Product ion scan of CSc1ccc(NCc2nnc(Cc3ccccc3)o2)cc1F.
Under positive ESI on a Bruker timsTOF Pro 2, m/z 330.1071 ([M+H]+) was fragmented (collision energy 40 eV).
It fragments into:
91.0550:16 116.0502:4 123.0484:3 127.0015:3 133.0765:8 142.0250:2 155.0204:22 161.0714:21 170.0439:100
